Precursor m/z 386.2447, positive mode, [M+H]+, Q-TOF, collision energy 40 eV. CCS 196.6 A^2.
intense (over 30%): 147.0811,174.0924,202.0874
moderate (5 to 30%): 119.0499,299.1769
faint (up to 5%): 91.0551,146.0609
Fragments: 299.1769 C18H23N2O2+, 202.0874 C12H12NO2+, 174.0924 C11H12NO+, 146.0609 C9H8NO+, 119.0499 C8H7O+
Neutral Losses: C4H9NO (morpholine) to 299.1769
Formula: C22H31N3O3
Rdbe: 9
Smiles: N1(CC2CCN(Cc3coc(-c4ccc(OCC)cc4)n3)CC2)CCOCC1
